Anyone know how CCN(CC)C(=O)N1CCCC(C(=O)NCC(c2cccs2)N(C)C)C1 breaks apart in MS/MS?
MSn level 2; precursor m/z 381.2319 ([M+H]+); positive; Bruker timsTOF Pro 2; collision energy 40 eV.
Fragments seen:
30-100% | 100.077 [C5H10NO+], 211.145 [C11H19N2O2+], 263.086 [C13H15N2O2S+], 112.077 [C6H10NO+], 97.012 [C5H5S+], 235.091 [C12H15N2OS+], 84.082 [C5H10N+]
5-30% | 152.017 [C7H6NOS+], 219.096 [C12H15N2S+], 110.061 [C6H8NO+], 94.066 [C6H8N+], 72.046 [C3H6NO+], 220.079 [C12H14NOS+], 138.038 [C7H8NS+], 183.150 [C10H19N2O+], 154.069 [C8H12NS+]
CCS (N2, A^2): 188.6
